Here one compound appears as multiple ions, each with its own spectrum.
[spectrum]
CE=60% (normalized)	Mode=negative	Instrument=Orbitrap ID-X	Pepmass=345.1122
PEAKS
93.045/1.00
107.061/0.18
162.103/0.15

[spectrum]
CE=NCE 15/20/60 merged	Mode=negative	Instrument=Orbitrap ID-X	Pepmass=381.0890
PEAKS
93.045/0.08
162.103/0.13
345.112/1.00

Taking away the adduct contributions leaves 346.1195 from 345.1122 as [M-H]-; 346.1196 from 381.0890 as [M+Cl]-.
1. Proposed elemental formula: C17H19ClN4O2
2. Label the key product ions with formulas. from the [M+Cl]- precursor, 345.112 C17H18ClN4O2-; 162.103 C9H12N3-; 93.045 C5H5N2-
3. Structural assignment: COc1cc(NC(=O)N2CCN(c3ccncc3)CC2)ccc1Cl
